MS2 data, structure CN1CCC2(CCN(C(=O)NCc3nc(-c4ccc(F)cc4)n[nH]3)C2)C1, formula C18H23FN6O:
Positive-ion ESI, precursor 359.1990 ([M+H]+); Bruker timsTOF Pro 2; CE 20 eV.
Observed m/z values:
141.1391[95] [C8H17N2+],142.1361[3],167.1187[26] [C9H15N2O+],219.0687[53] [C10H8FN4O+],359.2002[100] [C18H24FN6O+]
Collision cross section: 255.0
